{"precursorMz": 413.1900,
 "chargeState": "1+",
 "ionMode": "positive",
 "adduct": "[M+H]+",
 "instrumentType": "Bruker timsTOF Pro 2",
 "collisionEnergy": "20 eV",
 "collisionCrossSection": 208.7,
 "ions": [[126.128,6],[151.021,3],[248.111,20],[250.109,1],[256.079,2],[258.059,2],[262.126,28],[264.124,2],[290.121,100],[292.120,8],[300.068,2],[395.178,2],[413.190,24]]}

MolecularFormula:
C23H28N2O3S
Propose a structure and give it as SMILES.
COc1cccc(NC(=O)c2ccccc2SCC(=O)NCC2CCCCC2)c1
